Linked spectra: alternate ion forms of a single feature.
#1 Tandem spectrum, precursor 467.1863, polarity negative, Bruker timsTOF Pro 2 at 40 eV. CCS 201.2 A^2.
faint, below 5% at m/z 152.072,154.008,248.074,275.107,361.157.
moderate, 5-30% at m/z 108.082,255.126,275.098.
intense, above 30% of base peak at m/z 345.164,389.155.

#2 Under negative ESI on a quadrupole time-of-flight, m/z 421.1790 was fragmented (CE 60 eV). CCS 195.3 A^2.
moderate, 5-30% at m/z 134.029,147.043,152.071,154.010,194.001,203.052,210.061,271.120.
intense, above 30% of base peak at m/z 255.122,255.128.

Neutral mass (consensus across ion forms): 422.1881 from 467.1863 as [M+HCOO]-, 422.1863 from 421.1790 as [M-H]-
{"formula": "C21H30N2O5S", "fragments": "from the [M+HCOO]- precursor, 389.155 C20H25N2O4S-; 345.164 C19H25N2O2S-; 248.074 C13H14NO2S-; 152.072 C8H10NO2-; 108.082 C7H10N-", "smiles": "COC(=O)C1(NC(=O)CCc2ccc(S(=O)(=O)N3CCCC3)cc2)CCCCC1", "name": "methyl 1-{3-[4-(pyrrolidine-1-sulfonyl)phenyl]propanamido}cyclohexane-1-carboxylate"}
